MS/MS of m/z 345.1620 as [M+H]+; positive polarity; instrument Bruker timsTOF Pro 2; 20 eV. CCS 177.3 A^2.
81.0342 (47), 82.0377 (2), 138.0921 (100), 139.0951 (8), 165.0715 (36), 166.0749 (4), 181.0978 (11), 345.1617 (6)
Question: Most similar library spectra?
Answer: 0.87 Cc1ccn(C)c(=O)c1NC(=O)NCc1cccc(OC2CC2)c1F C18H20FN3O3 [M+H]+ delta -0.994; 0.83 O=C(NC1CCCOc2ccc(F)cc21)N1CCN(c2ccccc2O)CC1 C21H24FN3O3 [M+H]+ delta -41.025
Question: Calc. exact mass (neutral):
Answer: 344.1536
Question: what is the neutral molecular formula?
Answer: C19H21FN2O3
Question: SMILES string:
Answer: O=C(NC1CCCOc2c(F)cccc21)N(Cc1ccoc1)C1CC1
